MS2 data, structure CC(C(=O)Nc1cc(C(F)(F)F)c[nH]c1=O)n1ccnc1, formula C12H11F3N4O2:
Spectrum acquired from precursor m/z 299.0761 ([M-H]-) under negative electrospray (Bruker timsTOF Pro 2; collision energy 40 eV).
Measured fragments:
strong (>30%): 177.0281 [C6H4F3N2O-] 157.0218 [C6H3F2N2O-]
weak (<5%): 203.0061
Collision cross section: 163.4
